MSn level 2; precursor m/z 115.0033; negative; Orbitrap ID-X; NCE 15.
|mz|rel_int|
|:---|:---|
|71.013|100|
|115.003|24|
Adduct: [M-H]-
Neutral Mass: 116.0110
Formula: C4H4O4
Precursor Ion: C4H3O4-
Class: Carboxylic acids and derivatives / Dicarboxylic acids and derivatives
Np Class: Fatty acids; Fatty Acids and Conjugates
Smiles: OC(=O)C=CC(=O)O
